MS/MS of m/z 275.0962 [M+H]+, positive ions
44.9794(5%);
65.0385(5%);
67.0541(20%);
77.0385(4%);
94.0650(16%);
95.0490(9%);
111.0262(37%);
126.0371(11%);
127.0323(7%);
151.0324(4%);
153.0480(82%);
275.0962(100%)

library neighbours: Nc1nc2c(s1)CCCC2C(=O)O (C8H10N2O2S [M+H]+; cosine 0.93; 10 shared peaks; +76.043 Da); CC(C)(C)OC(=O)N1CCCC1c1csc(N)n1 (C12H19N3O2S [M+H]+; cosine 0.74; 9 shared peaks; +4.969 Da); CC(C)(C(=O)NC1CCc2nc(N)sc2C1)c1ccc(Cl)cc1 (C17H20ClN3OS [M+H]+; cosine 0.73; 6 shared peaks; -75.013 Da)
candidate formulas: C13H14N4OS (+0.3 ppm), C9H17ClF2N2O3 (-2.4 ppm), C10H15FN4O2S (-3.8 ppm), C8H9F3N8 (-4.8 ppm); 16 CHNOPSFCl formulas within 5 ppm
formula: C13H14N4OS
fragments: 153.0480 C7H9N2S+, 127.0323 C5H7N2S+, 126.0371 C6H8NS+
smiles: Nc1nc2c(s1)CC(NC(=O)c1ccncc1)CC2
instrument: Orbitrap ID-X, MSn scans merged into one pseudo-MS2
collision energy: merged NCE 15/20/30/40/60
